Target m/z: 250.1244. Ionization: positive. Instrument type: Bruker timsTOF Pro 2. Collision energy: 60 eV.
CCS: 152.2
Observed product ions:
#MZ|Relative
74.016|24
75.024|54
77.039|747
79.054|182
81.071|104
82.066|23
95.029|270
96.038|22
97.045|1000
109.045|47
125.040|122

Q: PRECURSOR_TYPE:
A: [M+H]+
Q: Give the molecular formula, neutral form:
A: C14H16FNO2
Q: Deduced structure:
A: CC12CC(CN1C(C(=O)O)c1ccc(F)cc1)C2
